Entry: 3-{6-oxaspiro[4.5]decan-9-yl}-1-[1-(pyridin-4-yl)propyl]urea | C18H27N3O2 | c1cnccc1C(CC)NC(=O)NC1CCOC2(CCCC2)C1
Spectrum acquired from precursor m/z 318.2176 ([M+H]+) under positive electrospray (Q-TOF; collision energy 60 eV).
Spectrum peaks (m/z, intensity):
77.039 7 C6H5+
79.042 100 C5H5N+
80.050 54 C5H6N+
91.055 4 C7H7+
92.050 4 C6H6N+
93.058 9 C6H7N+
106.053 70 C6H6N2+
106.065 10 C7H8N+
107.060 64 C6H7N2+
108.069 81 C6H8N2+
118.065 4 C8H8N+
120.081 9 C8H10N+
121.077 3 C7H9N2+
134.048 85 C7H6N2O+
135.093 14 C8H11N2+
163.087 40 C9H11N2O+
